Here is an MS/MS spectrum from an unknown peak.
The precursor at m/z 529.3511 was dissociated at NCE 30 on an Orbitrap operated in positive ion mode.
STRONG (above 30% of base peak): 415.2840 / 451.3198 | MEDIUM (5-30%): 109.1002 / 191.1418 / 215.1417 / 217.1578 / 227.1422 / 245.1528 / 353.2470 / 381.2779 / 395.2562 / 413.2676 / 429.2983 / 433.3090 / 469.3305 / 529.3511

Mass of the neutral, [M+H]+ basis: 529.3511 - 1.0073 = 528.3438 Da
Within 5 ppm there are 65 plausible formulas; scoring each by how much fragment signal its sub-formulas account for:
C25H45FN6O5 +0.5 ppm, 82%
C21H50ClN8O3P +1.2 ppm, 87%
C22H46F2N6O6 -1.6 ppm, 87%
C32H48O6 -2.4 ppm, 92%
We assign C32H48O6, which fits the MS/MS peaks best (-2.4 ppm; RDBE = 9).
What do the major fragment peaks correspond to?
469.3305 C30H45O4+, loss of acetic acid (C2H4O2)
451.3198 C30H43O3+, loss of C2H6O3
433.3090 C30H41O2+, loss of C2H8O4
415.2840 C26H39O4+, loss of C6H10O2
413.2676 C26H37O4+, loss of C6H12O2
227.1422 C16H19O+, loss of C16H30O5
217.1578 C15H21O+, loss of C17H28O5
The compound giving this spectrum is Alisol C monoacetate, C32H48O6, SMILES CC1(C)C(=O)CCC2(C)C1CCC1(C)C2C(O)CC2=C(C(C)CC(OC(C)=O)C3OC3(C)C)C(=O)CC21C.
Ontology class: Prenol lipids
